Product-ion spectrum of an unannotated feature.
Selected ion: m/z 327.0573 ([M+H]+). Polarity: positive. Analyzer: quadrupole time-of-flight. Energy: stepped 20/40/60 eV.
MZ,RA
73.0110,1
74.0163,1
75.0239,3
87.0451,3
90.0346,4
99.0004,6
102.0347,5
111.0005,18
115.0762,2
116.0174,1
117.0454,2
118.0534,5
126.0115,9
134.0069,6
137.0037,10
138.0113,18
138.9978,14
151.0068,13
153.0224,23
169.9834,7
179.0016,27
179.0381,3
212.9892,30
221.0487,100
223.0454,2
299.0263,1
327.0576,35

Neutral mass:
326.0492
Determine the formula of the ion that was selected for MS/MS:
C14H16ClN2O3S+
Key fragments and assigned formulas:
212.9892 C8H6ClN2OS+, 179.0016 C8H4ClN2O+, 153.0224 C7H6ClN2+, 151.0068 C7H4ClN2+, 111.0005 C4H3N2S+
Formula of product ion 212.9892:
C8H6ClN2OS+
Which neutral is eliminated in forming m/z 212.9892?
C6H10O2
Composition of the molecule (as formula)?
C14H15ClN2O3S
Sum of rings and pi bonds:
8
Key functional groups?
ester; thioether; benzene ring; aryl chloride
Best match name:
ethyl 2-{[5-(2-chlorophenyl)-1,3,4-oxadiazol-2-yl]sulfanyl}butanoate
Structure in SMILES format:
CCOC(=O)C(CC)Sc1nnc(-c2ccccc2Cl)o1
